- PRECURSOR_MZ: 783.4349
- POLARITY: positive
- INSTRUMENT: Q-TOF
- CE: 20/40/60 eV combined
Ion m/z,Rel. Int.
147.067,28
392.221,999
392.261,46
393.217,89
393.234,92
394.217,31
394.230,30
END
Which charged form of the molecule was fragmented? [2M+H]+. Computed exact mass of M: 391.2121. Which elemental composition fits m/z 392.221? C21H26N7O+. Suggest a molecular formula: C21H25N7O. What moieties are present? amide, pyridine, pyrrolidine, pyrimidine. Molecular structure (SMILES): Cc1nc(C(=O)N(C)C)nc(N2CCC(Nc3nccc4ccncc34)C2)c1C.
